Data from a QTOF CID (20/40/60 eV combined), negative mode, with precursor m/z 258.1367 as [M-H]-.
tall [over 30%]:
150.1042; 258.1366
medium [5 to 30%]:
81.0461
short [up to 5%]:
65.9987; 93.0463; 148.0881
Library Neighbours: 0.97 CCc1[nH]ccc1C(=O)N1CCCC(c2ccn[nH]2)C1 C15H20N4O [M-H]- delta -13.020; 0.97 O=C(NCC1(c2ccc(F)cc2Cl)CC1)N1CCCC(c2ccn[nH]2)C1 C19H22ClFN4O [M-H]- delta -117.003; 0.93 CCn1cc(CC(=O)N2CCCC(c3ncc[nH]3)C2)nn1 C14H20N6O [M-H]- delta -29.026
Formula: C13H17N5O
Groups: amide, piperidine, pyrazole
Smiles: c1n[nH]c(C)c1C(=O)N1CCCC(c2ccn[nH]2)C1
